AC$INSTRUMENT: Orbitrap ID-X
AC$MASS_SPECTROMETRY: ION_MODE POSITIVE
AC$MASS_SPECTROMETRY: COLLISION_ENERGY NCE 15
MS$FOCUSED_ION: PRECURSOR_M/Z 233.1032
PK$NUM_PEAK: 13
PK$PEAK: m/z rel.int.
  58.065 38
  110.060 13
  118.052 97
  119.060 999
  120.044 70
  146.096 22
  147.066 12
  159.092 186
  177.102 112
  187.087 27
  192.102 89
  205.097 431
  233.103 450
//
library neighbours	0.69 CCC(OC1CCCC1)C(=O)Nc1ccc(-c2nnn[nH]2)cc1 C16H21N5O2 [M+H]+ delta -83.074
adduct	[M+H]+
formula	C11H12N4O2
groups	carboxylic acid, pyridine
smiles	C(=O)(O)C(C)(C)n1cc(-c2ccccn2)nn1
